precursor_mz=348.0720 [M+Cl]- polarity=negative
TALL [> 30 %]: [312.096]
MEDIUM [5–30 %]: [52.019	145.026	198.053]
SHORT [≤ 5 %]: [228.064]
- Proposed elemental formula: C14H14F3N3O2
- Elemental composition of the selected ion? C14H14ClF3N3O2-
- Interpreted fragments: 312.096 C14H13F3N3O2-, 145.026 C7H4F3-
- Molecular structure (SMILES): Cn1c(NCc2cccc(C(F)(F)F)c2)cc(=O)n(C)c1=O
- Instrument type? Orbitrap ID-X
- CE: merged NCE 15/20/60
